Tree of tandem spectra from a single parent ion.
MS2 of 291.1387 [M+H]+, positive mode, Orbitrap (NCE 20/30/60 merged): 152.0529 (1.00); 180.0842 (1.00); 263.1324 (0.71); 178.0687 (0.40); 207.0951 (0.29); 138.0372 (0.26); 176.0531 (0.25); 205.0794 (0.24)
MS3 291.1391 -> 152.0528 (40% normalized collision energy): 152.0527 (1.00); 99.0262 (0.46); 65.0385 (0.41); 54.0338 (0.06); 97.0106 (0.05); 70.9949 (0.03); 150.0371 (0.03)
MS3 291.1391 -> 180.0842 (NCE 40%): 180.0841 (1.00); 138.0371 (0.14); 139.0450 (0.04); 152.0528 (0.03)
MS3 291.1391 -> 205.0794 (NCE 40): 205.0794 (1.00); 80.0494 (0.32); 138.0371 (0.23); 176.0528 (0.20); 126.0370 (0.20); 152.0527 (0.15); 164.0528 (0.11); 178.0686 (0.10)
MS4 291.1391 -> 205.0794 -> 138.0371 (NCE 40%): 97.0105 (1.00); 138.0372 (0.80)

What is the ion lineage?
C13H19N6S+ -(C5H9N5)-> C8H10NS+
C13H19N6S+ -(C3H5N5)-> C10H14NS+
C13H19N6S+ -(C2H6N4)-> C11H13N2S+ -(C4H5N)-> C7H8NS+
Which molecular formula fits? C13H18N6S
In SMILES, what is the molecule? Cn1nnnc1N1CCCC(c2nc3c(s2)CCC3)C1
